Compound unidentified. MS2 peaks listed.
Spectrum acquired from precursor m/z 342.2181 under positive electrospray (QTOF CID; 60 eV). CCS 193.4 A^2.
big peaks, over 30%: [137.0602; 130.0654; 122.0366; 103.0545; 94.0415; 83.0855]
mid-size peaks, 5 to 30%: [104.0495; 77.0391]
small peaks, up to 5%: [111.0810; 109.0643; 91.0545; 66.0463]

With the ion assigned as [M+H]+, the free molecule has mass 342.2181 - 1.0073 = 341.2108.
Elemental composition C20H27N3O2 (+1.5 ppm, RDBE 9), picked from 29 formulas within 10 ppm.
Reading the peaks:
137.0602 C8H9O2+, loss of C12H19N3
130.0654 C9H8N+, loss of C11H20N2O2
103.0545 C8H7+, loss of C12H21N3O2
83.0855 C6H11+, loss of C14H17N3O2
77.0391 C6H5+, loss of C14H23N3O2; phenyl
Rough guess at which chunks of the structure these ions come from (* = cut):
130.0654 *C(C)c1ccc(C#N)cc1
103.0545 *c1ccc(C(*)C)cc1
83.0855 *CC1CCCC1
77.0391 *c1ccc(*)cc1
Answer: C20H27N3O2, CCN(C(=O)CNC(=O)CC1CCCC1)C(C)c1ccc(C#N)cc1
